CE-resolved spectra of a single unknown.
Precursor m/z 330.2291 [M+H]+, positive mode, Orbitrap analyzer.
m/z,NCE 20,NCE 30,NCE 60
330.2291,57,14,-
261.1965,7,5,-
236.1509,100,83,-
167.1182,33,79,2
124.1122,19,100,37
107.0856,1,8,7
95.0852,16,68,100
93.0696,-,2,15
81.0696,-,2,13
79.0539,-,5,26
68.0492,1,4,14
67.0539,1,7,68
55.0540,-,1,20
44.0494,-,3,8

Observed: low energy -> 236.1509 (C11H18N5O+) base peak; high energy -> 95.0852 (C7H11+) base peak.
Question: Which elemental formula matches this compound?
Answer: C18H27N5O
Question: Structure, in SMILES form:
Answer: O=C(NC1CCCC12CC2)N1CC(Cn2cnnc2)C2(CCC2)C1
